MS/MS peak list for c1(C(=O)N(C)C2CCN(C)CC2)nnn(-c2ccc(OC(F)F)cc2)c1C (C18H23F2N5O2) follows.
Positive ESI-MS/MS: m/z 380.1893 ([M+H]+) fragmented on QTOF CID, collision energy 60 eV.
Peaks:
strong (>30%): 98.098
medium (5-30%): 70.067 96.082 146.060 176.071 184.058 196.058
weak (<5%): 83.074 95.030 130.066 143.031 144.081 147.068 157.053 174.055 224.052
CCS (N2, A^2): 197.0
